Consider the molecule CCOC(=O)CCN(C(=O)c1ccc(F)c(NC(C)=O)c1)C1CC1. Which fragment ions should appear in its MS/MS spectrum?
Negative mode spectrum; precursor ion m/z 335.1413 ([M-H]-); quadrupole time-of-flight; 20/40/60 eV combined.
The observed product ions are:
m/z (Th),rel_int,label
131.0376,12.3,C8H5NO-
132.0459,32.2,C8H6NO-
215.0828,100.0,C12H11N2O2-
235.0895,6.6,C12H12FN2O2-
315.1354,67.7,C17H19N2O4-
335.1413,5.2,C17H20FN2O4-
